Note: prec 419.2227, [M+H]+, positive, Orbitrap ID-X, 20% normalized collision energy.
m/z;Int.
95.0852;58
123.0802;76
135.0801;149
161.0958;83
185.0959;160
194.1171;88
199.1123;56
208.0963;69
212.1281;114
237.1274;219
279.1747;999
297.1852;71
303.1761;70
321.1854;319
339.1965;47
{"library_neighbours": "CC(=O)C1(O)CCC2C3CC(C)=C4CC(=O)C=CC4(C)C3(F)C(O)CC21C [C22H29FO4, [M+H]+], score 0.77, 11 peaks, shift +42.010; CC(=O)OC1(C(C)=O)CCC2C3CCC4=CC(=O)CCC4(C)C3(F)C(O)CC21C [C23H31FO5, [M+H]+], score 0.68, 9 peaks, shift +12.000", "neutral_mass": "418.2156", "formula": "C24H31FO5", "class": "Lipids and lipid-like molecules > Steroids and steroid derivatives > Pregnane steroids", "name": "Fluorometholone acetate", "smiles": "CC(=O)OC1(C(C)=O)CCC2C3CC(C)C4=CC(=O)C=CC4(C)C3(F)C(O)CC21C"}
